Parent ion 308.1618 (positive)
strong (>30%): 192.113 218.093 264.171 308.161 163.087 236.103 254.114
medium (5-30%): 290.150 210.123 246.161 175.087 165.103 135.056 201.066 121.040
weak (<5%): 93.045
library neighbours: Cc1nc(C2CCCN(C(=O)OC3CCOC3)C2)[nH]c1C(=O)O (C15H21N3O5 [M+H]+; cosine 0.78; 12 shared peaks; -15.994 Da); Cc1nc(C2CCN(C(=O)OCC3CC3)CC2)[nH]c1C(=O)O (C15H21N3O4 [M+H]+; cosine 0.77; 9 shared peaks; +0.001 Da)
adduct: [M+H]+
formula: C15H21N3O4
neutral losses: H2O (water) to 290.150; CO2 (carbon dioxide) to 264.171
smiles: C1CC1COC(=O)N1CCCC(c2nc(C)c(C(=O)O)[nH]2)C1
instrument: Bruker timsTOF Pro 2
collision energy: stepped 20/40/60 eV
ccs: 173.7
